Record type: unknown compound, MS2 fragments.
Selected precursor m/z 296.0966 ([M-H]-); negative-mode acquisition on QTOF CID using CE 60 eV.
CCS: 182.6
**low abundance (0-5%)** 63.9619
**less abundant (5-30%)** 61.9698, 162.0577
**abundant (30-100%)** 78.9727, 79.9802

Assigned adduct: [M-H]-. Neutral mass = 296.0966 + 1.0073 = 297.1039 Da.
Entry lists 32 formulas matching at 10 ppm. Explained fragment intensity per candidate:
C14H19NO4S +1.3 ppm, 100%
C11H20FNO5S -2.5 ppm, 100%
C9H20ClN5O2S +4.2 ppm, 100%
C8H20N5O3PS +4.8 ppm, 100%
Tied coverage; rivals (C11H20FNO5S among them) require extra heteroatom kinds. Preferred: C14H19NO4S, +1.3 ppm, RDBE 6.
With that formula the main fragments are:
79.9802 H2NO2S-, loss of C14H16O2
78.9727 HNO2S-, loss of C14H17O2
61.9698 NOS-, loss of C14H18O3
Bond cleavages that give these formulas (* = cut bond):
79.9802 *NS(*)(=O)=O
78.9727 *NS(*)(=O)=O
Confirmed: CC(C)C1(S(=O)(=O)NCc2cccc(C(=O)O)c2)CC1 (C14H19NO4S).
